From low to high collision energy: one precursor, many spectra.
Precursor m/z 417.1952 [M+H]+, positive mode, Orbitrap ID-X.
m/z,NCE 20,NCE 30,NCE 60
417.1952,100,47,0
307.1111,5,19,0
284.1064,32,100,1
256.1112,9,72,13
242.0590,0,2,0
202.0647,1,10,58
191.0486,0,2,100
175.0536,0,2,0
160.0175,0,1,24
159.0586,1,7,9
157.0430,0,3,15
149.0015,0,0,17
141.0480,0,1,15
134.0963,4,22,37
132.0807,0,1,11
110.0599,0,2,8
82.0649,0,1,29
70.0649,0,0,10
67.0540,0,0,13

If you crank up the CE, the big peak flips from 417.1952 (C21H29N4O3S+) to 191.0486 (C6H11N2O3S+).
Major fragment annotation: 307.1111 C15H19N2O3S+; 284.1064 C12H18N3O3S+; 256.1112 C11H18N3O2S+; 202.0647 C7H12N3O2S+; 191.0486 C6H11N2O3S+; 160.0175 C4H6N3O2S+; 157.0430 C6H9N2OS+; 134.0963 C9H12N+. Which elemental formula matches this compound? C21H28N4O3S. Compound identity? 2-(1-{[1-(PROPAN-2-YL)-1H-IMIDAZOL-4-YL]SULFONYL}PIPERIDINE-4-CARBONYL)-1,2,3,4-TETRAHYDROISOQUINOLINE. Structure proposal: CC(C)n1cnc(S(=O)(=O)N2CCC(C(=O)N3CCc4ccccc4C3)CC2)c1.
